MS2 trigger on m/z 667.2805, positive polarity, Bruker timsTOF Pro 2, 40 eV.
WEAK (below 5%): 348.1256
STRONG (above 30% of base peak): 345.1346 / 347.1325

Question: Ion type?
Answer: [2M+Na]+
Question: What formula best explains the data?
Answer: C17H23ClN2O2
